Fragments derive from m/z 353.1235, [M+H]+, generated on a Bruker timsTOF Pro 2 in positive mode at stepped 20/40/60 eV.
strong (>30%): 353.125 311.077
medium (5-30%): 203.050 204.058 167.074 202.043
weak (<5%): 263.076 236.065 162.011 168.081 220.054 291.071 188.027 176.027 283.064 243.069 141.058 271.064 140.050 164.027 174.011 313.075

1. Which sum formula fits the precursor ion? C18H20ClF2N2O+
2. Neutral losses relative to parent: C3H6 (propene) to 311.077
3. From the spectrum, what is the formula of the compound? C18H19ClF2N2O
4. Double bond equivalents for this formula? 9
5. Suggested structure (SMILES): CC(C)N(CC(F)F)C(=O)c1cc(C2CC2)nc2ccc(Cl)cc12
